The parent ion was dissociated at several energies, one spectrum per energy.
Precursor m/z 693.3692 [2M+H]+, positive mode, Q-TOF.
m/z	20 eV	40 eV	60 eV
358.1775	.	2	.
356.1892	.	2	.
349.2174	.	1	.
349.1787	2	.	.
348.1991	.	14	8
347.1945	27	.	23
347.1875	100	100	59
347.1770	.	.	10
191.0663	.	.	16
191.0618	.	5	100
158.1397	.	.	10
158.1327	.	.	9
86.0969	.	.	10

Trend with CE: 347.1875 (C18H24FN4O2+) dominant early, 191.0618 (C10H8FN2O+) dominant late.
1. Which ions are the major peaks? 347.1875 C18H24FN4O2+; 191.0618 C10H8FN2O+; 86.0969 C5H12N+
2. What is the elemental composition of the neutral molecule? C18H23FN4O2
3. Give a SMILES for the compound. CC(C)(C)C1CC(NC(=O)CCc2nc3c(F)cccc3[nH]2)C(=O)N1
4. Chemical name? rac-N-[(3R,5R)-5-tert-butyl-2-oxopyrrolidin-3-yl]-3-(4-fluoro-1H-1,3-benzodiazol-2-yl)propanamide
